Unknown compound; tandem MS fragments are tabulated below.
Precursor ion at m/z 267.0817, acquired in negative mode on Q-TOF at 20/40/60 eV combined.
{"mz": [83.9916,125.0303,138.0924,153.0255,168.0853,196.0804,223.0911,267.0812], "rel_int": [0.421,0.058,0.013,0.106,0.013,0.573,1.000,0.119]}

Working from [M-H]-: M = 267.0817 + 1.0073 = 268.0890 Da.
Neutral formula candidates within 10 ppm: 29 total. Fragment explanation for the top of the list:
C12H16N2O3S +3.0 ppm, 100%
C11H18ClFO4 +4.5 ppm, 46%
C10H18FO5P +5.2 ppm, 46%
Evidence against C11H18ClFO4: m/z 83.9916 is matched only by C3H2NS- from C12H16N2O3S.
Most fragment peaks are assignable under C12H16N2O3S, so it is kept (+3.0 ppm, RDBE 6).
Fragment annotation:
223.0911 C11H15N2OS-, loss of carbon dioxide (CO2)
153.0255 C7H7NOS-, loss of C5H8NO2
83.9916 C3H2NS-, loss of C9H13NO3
Solution: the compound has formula C12H16N2O3S and SMILES CCCC1(C(=O)O)CCCN1C(=O)c1cncs1.
